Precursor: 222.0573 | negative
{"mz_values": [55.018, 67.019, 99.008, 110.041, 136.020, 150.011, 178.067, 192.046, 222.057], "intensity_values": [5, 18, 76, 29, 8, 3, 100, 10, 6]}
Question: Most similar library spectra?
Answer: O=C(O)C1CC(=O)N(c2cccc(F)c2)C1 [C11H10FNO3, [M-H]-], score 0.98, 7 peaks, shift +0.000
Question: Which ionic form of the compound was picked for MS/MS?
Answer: [M-H]-
Question: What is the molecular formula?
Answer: C11H10FNO3
Question: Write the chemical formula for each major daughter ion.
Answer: 178.067 C10H9FNO-, 110.041 C6H5FN-, 99.008 C4H3O3-
Question: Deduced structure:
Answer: O=C(O)C1CC(=O)N(c2ccc(F)cc2)C1
Question: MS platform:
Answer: Orbitrap ID-X
Question: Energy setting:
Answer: NCE 30
